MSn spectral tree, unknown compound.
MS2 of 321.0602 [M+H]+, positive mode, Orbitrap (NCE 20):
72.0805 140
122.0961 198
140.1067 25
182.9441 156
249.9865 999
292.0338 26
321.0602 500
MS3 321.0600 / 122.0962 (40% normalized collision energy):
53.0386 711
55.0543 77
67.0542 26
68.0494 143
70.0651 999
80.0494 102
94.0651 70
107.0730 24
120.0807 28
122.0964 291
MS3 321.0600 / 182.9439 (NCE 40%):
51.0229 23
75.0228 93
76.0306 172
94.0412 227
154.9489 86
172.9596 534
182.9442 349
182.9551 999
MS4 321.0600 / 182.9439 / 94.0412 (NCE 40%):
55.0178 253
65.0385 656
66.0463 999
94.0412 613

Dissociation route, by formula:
C15H18BrN2O+, minus C7H6BrNO gives C8H12N+
C15H18BrN2O+, minus C8H14N2 gives C7H4BrO+
Q: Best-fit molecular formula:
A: C15H17BrN2O
Q: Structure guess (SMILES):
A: O=C(NCC#CCN1CCCC1)c1ccc(Br)cc1
